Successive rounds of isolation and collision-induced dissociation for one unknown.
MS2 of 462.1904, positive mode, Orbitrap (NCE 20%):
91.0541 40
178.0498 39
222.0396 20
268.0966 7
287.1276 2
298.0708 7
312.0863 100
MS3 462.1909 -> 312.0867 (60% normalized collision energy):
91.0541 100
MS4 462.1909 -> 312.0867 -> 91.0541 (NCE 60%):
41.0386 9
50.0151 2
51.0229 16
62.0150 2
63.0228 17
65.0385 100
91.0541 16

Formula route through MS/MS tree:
C27H28NO6+ -(C10H14O)-> C17H14NO5+ -(C10H7NO5)-> C7H7+
Question: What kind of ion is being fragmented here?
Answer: [M+H]+
Question: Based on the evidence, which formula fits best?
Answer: C27H27NO6
Question: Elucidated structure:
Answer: CCCCOc1ccccc1C1C(C(=O)OCc2ccccc2)=C(N)Oc2cc(C)oc(=O)c21
